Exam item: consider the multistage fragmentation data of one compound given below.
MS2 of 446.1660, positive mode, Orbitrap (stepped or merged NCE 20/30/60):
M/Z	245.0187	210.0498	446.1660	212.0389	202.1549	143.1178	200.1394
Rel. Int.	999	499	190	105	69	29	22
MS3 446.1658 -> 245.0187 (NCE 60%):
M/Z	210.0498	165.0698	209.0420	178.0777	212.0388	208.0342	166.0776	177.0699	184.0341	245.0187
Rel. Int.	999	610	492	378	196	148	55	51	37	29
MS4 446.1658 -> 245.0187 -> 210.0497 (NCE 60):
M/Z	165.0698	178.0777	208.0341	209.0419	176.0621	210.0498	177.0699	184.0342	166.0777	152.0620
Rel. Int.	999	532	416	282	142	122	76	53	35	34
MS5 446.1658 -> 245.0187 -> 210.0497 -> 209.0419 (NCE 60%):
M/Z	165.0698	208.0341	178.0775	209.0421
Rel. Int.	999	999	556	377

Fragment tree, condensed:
C23H29ClN3O2S+ -(C9H19N3O2)-> C14H10ClS+ -(Cl)-> C14H10S+ -(H)-> C14H9S+
1. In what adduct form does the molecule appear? [M+H]+
2. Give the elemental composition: C23H28ClN3O2S
3. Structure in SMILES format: NC(=O)CCN1CCN(CCOC2Cc3cc(Cl)ccc3Sc3ccccc32)CC1
